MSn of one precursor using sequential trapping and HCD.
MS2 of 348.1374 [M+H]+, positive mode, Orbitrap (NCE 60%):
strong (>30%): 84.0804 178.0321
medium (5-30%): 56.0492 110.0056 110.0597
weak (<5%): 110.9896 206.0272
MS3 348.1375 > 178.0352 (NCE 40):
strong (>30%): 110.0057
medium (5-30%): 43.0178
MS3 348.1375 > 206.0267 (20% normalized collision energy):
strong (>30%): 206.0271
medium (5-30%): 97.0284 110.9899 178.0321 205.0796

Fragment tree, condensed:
C17H22N3O3S+ -(C7H14N2O)-> C10H8NO2S+
1. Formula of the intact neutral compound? C17H21N3O3S
2. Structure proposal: CNC(=O)C1CCCCN1C(=O)Cc1nc(-c2ccsc2)oc1C
